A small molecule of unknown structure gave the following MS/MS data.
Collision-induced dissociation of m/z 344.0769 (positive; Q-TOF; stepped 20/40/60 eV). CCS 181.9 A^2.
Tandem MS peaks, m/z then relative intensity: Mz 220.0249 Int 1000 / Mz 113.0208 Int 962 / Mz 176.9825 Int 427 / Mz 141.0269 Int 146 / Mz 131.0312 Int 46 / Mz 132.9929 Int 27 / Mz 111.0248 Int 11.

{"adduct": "[M+H]+", "precursor_ion": "C15H16F2NO4S+", "formula": "C15H15F2NO4S", "smiles": "COc1ccccc1OCCNS(=O)(=O)c1cc(F)cc(F)c1"}
